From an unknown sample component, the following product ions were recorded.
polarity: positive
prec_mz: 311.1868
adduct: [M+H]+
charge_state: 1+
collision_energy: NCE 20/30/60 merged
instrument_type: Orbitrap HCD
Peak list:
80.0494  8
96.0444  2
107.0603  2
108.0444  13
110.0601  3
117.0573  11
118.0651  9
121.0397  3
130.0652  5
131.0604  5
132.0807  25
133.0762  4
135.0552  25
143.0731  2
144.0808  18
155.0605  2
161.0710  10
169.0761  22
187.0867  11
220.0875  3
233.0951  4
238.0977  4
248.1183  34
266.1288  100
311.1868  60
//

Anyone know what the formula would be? C18H22N4O. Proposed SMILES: CN(C)C(=O)c1cccnc1N1CCC(c2ccccn2)CC1.
